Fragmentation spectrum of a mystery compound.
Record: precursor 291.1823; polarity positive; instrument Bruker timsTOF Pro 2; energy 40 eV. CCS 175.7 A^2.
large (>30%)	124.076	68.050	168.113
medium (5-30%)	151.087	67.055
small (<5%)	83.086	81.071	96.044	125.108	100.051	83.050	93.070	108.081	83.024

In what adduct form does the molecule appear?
[M+H]+
Which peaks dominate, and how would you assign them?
168.113 C8H14N3O+, 124.076 C7H10NO+, 68.050 C4H6N+
Any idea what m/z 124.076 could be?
C7H10NO+
Formula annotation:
C15H22N4O2
Rings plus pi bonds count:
7
Functional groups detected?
aniline nitrogen
Best-matching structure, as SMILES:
CCc1onc(C)c1CNc1nnc(CC2CCCC2)o1
